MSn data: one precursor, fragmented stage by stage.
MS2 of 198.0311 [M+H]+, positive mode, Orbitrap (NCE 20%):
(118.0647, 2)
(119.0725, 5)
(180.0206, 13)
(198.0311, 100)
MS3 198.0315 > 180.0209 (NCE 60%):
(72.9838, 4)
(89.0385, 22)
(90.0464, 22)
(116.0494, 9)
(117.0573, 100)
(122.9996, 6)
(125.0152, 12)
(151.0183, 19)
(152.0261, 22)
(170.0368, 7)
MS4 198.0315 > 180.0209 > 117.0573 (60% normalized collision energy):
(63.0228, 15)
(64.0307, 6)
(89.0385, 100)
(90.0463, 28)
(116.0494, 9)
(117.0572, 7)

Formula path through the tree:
C9H9ClNO2+ -(H2O)-> C9H7ClNO+ -(CClO)-> C8H7N+
formula: C9H8ClNO2
smiles: O=C(O)c1cc2c(cc1Cl)NCC2
